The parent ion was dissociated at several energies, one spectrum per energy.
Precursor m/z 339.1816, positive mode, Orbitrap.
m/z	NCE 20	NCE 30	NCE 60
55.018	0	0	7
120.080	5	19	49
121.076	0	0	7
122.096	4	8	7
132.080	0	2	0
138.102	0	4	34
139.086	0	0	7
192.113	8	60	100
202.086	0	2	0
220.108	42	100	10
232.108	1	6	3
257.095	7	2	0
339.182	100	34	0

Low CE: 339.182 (C19H23N4O2+) most intense. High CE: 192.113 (C10H14N3O+) most intense.
ADDUCT: [M+H]+
FORMULA: C19H22N4O2
SMILES: c1cc(C)ccc1N1CC(C(=O)Nc2c3c(nn2C)CCC3)CC1=O
